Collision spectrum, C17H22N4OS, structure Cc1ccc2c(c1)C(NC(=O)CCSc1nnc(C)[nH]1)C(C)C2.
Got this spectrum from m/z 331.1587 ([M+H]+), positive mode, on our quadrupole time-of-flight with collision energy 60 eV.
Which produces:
big peaks: 105.071 [C8H9+], 116.029 [C3H6N3S+], 130.079 [C10H10+], 145.102 [C11H13+]. mid-size peaks: 77.039 [C6H5+], 79.055, 91.055 [C7H7+], 103.055 [C8H7+], 115.055 [C9H7+], 117.071 [C9H9+], 128.063 [C10H8+], 129.071 [C10H9+], 143.087 [C11H11+]. small peaks: 127.055 [C10H7+].
